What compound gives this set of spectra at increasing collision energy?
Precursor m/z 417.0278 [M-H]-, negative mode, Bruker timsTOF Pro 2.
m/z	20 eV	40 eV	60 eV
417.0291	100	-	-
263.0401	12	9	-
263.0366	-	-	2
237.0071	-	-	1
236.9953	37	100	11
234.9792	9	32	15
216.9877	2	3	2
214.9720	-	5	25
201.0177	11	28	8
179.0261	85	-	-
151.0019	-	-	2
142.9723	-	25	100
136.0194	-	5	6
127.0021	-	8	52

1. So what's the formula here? C20H13ClF2N2O2S
2. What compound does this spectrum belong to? 5-{2-[(4-chlorophenyl)sulfanyl]-6-fluorobenzamido}-2-fluorobenzamide
3. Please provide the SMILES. NC(=O)c1cc(NC(=O)c2c(F)cccc2Sc2ccc(Cl)cc2)ccc1F
